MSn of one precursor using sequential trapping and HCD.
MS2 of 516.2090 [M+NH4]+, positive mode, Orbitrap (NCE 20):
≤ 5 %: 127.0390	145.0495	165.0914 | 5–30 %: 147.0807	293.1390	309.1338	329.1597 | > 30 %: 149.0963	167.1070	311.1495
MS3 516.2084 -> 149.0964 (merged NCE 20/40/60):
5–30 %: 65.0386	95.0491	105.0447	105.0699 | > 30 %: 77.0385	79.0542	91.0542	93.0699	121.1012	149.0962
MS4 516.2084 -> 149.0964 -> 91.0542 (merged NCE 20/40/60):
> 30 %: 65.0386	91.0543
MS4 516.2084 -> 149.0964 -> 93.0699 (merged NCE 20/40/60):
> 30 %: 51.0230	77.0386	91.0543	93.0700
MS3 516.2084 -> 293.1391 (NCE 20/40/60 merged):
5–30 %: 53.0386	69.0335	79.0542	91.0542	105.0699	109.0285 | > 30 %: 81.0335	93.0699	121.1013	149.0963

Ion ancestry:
C23H34NO12+ -(C13H21NO11)-> C10H13O+ -(C3H6O)-> C7H7+
C23H34NO12+ -(C13H21NO11)-> C10H13O+ -(C3H4O)-> C7H9+
C23H34NO12+ -(C7H13NO7)-> C16H21O5+
FORMULA	C23H30O12
CLASS	Phenylpropanoids and polyketides > Tannins > Hydrolyzable tannins
NP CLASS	Shikimates and Phenylpropanoids / Phenolic acids (C6-C1)
SMILES	CC(C)(O)C1CC=C(C(=O)OCC2OC(Oc3cc(C(=O)O)cc(O)c3O)C(O)C(O)C2O)CC1
NAME	cypellocarpin A
MAIN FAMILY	Myrtaceae
